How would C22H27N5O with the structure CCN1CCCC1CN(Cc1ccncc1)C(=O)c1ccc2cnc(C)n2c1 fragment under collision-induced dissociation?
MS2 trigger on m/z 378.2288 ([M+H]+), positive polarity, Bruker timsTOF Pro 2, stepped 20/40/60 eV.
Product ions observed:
MAJOR, > 30 %	378.2294	112.1129	131.0609
MODERATE, 5–30 %	159.0557	84.0814	98.0970
MINOR, ≤ 5 %	267.1244	161.0714	107.0610	90.0345	120.0452	92.0500
CCS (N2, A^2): 196.5
